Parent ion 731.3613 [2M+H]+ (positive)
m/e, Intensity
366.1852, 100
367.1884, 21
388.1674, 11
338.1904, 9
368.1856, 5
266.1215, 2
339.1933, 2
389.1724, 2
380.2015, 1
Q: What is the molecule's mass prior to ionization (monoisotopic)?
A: 365.1773
Q: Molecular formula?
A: C18H27N3O3S
Q: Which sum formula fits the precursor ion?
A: C36H55N6O6S2+
Q: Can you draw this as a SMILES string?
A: C1C(N2CCNCC2=O)CCCN1S(=O)(=O)c1ccccc1C(C)C
Q: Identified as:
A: 1-{1-[2-(propan-2-yl)benzenesulfonyl]piperidin-3-yl}piperazin-2-one
Q: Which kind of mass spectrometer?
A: Bruker timsTOF Pro 2
Q: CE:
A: 40 eV
Q: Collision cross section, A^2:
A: 261.6
